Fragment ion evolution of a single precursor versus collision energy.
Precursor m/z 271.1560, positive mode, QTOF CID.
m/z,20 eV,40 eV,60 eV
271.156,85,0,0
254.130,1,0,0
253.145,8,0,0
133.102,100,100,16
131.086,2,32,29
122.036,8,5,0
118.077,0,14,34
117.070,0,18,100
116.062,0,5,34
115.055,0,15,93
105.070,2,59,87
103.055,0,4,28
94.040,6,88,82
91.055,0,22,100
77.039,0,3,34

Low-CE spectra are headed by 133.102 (C10H13+); high-CE spectra are headed by 117.070 (C9H9+).
adduct	[M+H]+
formula	C15H18N4O
smiles	Cc1cc(C)cc(CCNC(=O)c2nccnc2N)c1
